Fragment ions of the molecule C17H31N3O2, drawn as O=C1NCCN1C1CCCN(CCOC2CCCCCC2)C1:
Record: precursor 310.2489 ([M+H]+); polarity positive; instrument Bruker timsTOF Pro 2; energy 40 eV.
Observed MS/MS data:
74.0601 = 2 (C3H8NO+);
84.0810 = 7 (C5H10N+);
97.1013 = 4 (C7H13+);
98.0979 = 2 (C6H12N+);
99.0555 = 3 (C4H7N2O+);
100.0760 = 5 (C5H10NO+);
110.0968 = 23 (C7H12N+);
112.1123 = 4 (C7H14N+);
113.0714 = 5 (C5H9N2O+);
128.1075 = 100 (C7H14NO+);
153.1028 = 3 (C8H13N2O+);
196.1451 = 18 (C10H18N3O+);
214.1554 = 29 (C10H20N3O2+);
224.2011 = 11 (C14H26NO+);
310.2487 = 6 (C17H32N3O2+)
CCS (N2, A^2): 176.9
